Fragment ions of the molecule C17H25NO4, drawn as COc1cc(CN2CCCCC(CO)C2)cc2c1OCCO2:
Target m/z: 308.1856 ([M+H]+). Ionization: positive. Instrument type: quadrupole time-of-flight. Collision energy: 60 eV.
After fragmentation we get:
77.039=88 (C6H5+);
79.055=20 (C6H7+);
91.055=22 (C7H7+);
92.026=41 (C6H4O+);
110.037=19 (C6H6O2+);
120.021=69 (C7H4O2+);
136.052=17 (C8H8O2+);
138.032=24;
151.077=20 (C9H11O2+);
153.056=71 (C8H9O3+);
161.060=26 (C10H9O2+);
179.071=100 (C10H11O3+)
Ion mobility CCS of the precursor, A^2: 174.7
